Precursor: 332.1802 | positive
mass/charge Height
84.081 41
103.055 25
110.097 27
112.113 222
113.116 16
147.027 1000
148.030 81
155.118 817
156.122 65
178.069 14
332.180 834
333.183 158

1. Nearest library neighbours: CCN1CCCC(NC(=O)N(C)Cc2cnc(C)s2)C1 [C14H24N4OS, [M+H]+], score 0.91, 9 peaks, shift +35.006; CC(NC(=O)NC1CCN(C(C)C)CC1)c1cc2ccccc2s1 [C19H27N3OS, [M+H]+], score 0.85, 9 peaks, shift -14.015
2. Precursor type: [M+H]+
3. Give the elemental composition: C18H25N3OS
4. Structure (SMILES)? CCN1CCC(NC(=O)N(C)Cc2csc3ccccc23)CC1
5. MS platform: Bruker timsTOF Pro 2
6. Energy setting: stepped 20/40/60 eV
7. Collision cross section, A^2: 175.4
